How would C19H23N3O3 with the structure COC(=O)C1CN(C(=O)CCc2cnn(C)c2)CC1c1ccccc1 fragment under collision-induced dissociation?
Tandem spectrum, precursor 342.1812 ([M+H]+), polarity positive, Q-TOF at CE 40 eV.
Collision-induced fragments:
95.0609:100 C5H7N2+
145.0653:52 C10H9O+
174.0919:44 C11H12NO+
129.0705:29 C10H9+
206.1185:21 C12H16NO2+
117.0706:12 C9H9+
146.0969:7 C10H12N+
137.0718:5 C7H9N2O+
157.0654:5 C11H9O+
127.0548:5 C10H7+
156.0816:4 C11H10N+
131.0858:3 C10H11+
Collision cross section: 185.8
